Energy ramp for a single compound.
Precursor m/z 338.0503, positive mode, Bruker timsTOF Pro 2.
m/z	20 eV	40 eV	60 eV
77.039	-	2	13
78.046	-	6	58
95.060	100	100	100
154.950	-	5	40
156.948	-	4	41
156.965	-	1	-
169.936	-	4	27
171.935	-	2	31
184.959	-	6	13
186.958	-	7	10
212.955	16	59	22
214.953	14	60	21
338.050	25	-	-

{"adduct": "[M+H]+", "fragments": "212.955 C8H6BrO2+; 184.959 C7H6BrO+; 154.950 C6H4Br+; 95.060 C5H7N2+; 78.046 C6H6+; 77.039 C6H5+", "formula": "C14H16BrN3O2", "smiles": "Cn1ccnc1CN(C)C(=O)c1ccc(OC)c(Br)c1"}
